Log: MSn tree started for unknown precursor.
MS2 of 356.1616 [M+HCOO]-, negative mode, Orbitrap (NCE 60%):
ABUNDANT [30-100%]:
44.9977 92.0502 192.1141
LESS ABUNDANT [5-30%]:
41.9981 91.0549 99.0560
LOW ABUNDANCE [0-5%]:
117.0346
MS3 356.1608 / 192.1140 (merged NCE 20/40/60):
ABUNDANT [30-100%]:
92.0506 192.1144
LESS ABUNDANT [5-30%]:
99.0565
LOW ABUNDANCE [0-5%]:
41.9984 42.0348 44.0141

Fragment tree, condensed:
C19H22N3O4-, minus C9H8O3 gives C10H14N3O-
FORMULA: C18H21N3O2
SMILES: Cc1ccc(C(=O)NCCCNC(=O)Cc2ccccc2)cn1
